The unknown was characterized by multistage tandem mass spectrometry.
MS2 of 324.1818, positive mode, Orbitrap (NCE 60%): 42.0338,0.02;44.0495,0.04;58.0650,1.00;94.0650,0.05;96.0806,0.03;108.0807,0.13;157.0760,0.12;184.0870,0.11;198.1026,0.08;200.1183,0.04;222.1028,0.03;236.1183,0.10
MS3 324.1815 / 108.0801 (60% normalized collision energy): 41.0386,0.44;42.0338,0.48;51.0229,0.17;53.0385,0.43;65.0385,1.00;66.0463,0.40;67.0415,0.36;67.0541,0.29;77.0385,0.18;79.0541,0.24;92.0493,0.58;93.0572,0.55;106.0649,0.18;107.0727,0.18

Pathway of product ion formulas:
C18H22N5O+, minus C11H12N4O gives C7H10N+
Ionization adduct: [M+H]+
Candidate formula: C18H21N5O
Assigned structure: NC(=O)CN1CC2CN(c3ccc(-c4ccccc4)nn3)CC2C1
